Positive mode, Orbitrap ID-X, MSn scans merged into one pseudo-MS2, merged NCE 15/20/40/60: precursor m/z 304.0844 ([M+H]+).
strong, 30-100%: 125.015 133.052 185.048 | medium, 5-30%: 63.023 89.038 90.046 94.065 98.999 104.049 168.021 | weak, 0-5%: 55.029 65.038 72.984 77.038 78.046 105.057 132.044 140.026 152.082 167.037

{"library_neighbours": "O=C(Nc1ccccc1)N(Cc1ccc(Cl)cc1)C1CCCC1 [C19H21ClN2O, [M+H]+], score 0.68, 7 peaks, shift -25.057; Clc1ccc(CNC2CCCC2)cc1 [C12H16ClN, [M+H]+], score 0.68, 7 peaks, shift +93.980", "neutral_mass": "303.0775", "formula": "C15H14ClN3O2", "groups": "amide, urea, benzene ring, aryl chloride", "smiles": "O=C(Cc1ccccc1Cl)NNC(=O)Nc1ccccc1"}
